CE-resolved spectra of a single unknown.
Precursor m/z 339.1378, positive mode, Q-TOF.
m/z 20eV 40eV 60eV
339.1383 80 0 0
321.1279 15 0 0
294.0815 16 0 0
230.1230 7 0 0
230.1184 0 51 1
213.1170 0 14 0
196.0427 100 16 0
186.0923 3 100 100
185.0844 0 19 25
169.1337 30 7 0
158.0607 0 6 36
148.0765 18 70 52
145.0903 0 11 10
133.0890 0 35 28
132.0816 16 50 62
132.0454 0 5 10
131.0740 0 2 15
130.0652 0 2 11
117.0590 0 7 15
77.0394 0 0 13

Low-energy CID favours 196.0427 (C9H10NO2S+), whereas high-energy CID favours 186.0923 (C12H12NO+).
adduct: [M+H]+
fragments: 321.1279 C16H21N2O3S+; 294.0815 C14H16NO4S+; 230.1184 C14H16NO2+; 196.0427 C9H10NO2S+; 186.0923 C12H12NO+; 158.0607 C10H8NO+; 133.0890 C9H11N+; 132.0816 C9H10N+
formula: C16H22N2O4S
smiles: CN(C)S(=O)(=O)c1ccc2c(c1)CCCN2C(=O)C1CCOC1
